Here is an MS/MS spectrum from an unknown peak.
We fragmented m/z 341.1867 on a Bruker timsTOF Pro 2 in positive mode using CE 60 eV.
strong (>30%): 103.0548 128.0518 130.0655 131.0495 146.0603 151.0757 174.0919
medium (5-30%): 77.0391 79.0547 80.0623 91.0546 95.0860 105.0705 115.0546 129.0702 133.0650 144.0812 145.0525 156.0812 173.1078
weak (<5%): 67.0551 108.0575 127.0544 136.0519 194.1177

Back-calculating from [M+H]+, 341.1867 - 1.0073 yields a neutral mass of 340.1794 Da.
The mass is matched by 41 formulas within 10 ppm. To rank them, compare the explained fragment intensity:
C20H24N2O3 +2.1 ppm, 91%
C14H25N6O2P +5.2 ppm, 91%
C13H21FN8O2 +6.7 ppm, 91%
C17H25FN2O4 -1.2 ppm, 89%
Candidate C20H24N2O3 preferred (+2.1 ppm, RDBE 10); candidates such as C14H25N6O2P achieve the same coverage only with more heteroatom kinds.
Diagnostic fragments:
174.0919 C11H12NO+, loss of C9H13NO2
151.0757 C9H11O2+, loss of C11H14N2O
146.0603 C9H8NO+, loss of C11H17NO2
131.0495 C9H7O+, loss of C11H18N2O2
130.0655 C9H8N+, loss of C11H17NO3
129.0702 C10H9+, loss of C10H16N2O3
128.0518 C9H6N+, loss of C11H19NO3
103.0548 C8H7+, loss of C12H18N2O3
95.0860 C7H11+, loss of C13H14N2O3
Substructure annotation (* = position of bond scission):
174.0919 *CCN1CCc2ccccc2C1=O
151.0757 *C(=O)c1cc(CC)c(CC)o1
146.0603 *N1CCc2ccccc2C1=O
131.0495 *CCc1ccccc1C(*)=O
Result: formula C20H24N2O3, SMILES c1(CC)oc(C(=O)NCCN2CCc3ccccc3C2=O)cc1CC
